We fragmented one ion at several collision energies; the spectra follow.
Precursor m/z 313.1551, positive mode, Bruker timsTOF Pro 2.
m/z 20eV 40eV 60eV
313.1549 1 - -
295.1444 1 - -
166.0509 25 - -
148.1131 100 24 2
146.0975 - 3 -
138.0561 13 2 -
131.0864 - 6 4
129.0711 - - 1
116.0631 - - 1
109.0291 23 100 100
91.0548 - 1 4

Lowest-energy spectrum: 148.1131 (C10H14N+) on top. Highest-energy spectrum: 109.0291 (C6H5O2+) on top.
Adduct	[M+H]+
Fragments	166.0509 C8H8NO3+, 148.1131 C10H14N+, 138.0561 C7H8NO2+, 109.0291 C6H5O2+
Formula	C18H20N2O3
Smiles	Cc1occc1C(=O)NCC(=O)N1Cc2ccccc2CC1C
Name	2-methyl-N-[2-(3-methyl-1,2,3,4-tetrahydroisoquinolin-2-yl)-2-oxoethyl]furan-3-carboxamide
